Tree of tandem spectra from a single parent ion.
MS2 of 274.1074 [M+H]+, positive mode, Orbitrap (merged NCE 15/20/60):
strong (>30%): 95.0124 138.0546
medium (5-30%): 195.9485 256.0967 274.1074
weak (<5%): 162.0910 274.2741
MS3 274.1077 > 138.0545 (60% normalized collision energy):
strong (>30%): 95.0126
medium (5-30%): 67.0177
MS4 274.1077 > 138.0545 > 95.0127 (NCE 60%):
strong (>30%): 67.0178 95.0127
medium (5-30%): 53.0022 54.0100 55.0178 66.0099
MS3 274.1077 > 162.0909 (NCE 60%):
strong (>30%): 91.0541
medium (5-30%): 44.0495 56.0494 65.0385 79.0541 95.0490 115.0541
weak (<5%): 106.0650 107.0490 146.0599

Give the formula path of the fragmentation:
C15H16NO4+ -(C8H8O2)-> C7H8NO2+ -(C2H5N)-> C5H3O2+
C15H16NO4+ -(C5H4O3)-> C10H12NO+
Which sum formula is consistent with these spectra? C15H15NO4. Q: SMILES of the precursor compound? O=C(c1ccoc1)N1CCOc2ccccc2C1CO.
